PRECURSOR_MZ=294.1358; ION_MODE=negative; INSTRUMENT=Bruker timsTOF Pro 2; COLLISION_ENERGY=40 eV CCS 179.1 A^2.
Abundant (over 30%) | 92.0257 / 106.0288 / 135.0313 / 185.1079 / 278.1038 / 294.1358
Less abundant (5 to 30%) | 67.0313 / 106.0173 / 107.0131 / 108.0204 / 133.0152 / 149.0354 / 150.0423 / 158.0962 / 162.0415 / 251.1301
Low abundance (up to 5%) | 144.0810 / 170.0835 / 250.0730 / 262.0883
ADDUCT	[M-H]-
FORMULA	C16H17N5O
GROUPS	benzene ring, pyrazole, pyrimidine
SMILES	CCc1ccc2c(c1)CN(c1nc(=O)c3cn[nH]c3[nH]1)CC2
